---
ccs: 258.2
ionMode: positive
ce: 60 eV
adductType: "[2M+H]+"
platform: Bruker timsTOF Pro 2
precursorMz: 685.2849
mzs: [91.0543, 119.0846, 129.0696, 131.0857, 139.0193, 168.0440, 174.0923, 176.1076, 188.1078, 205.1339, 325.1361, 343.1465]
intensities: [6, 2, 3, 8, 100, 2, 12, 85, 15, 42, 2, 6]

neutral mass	342.1380
formula	C19H19FN2O3
precursor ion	C38H39F2N4O6+
diagnostic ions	91.0543 = benzyl/tropylium
smiles	CN1C(=O)CC(CNC(=O)c2ccc(O)cc2F)C1c1ccccc1
